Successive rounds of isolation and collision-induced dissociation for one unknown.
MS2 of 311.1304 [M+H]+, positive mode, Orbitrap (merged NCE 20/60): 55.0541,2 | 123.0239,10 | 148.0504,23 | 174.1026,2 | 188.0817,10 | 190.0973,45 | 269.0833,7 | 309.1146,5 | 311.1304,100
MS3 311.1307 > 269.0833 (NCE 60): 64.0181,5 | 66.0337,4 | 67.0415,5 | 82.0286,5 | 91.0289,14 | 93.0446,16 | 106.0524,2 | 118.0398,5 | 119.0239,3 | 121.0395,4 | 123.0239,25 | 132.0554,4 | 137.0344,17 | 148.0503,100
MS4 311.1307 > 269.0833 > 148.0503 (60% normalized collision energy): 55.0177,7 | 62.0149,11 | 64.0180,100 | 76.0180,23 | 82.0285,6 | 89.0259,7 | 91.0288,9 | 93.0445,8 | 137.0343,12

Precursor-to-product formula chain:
C17H16FN4O+ -(C3H6)-> C14H10FN4O+ -(C7H4FN)-> C7H6N3O+
What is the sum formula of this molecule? C17H15FN4O. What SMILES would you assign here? Fc1ccccc1-c1nc(-c2ccnc(N3CCCC3)c2)no1. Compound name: 4-[5-(2-FLUOROPHENYL)-1,2,4-OXADIAZOL-3-YL]-2-(PYRROLIDIN-1-YL)PYRIDINE.
